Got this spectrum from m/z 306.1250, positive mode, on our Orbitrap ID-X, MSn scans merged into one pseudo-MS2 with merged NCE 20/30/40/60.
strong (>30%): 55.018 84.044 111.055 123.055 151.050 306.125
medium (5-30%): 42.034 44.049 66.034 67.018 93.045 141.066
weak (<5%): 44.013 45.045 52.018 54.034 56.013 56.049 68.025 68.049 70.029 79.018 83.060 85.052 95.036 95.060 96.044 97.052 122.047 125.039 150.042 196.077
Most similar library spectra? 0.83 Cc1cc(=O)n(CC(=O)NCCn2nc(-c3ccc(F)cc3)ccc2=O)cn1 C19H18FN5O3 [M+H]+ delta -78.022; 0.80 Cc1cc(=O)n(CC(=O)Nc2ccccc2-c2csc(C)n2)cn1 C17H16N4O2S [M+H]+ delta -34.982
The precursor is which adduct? [M+H]+
Which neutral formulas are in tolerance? C15H16FN3O3 (+0.5 ppm), C13H18F3N3S (+1.2 ppm), C9H17FN7O2P (+3.9 ppm); 21 CHNOPSFCl formulas within 5 ppm
Neutral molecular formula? C15H16FN3O3
Formula, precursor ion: C15H17FN3O3+
Fragment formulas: 151.050 C7H7N2O2+; 123.055 C6H7N2O+; 111.055 C5H7N2O+; 84.044 C4H6NO+; 67.018 C4H3O+; 66.034 C4H4N+; 55.018 C3H3O+; 42.034 C2H4N+
Connectivity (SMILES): C(CNC(=O)Cn1cnc(C)cc1=O)Oc1ccc(F)cc1
